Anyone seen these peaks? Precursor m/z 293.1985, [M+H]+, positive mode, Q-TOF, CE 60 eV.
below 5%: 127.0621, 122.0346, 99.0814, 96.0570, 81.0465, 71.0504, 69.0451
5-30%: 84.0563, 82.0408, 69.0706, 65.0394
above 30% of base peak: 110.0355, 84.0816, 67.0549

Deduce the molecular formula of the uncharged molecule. C15H24N4O2
Assigned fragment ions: 110.0355 C4H4N3O+; 84.0816 C5H10N+; 67.0549 C5H7+
Predicted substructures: methoxy, urea, pyrazole
Write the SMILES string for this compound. COCC1(NC(=O)Nc2cnn(C(C)C3CC3)c2)CCC1
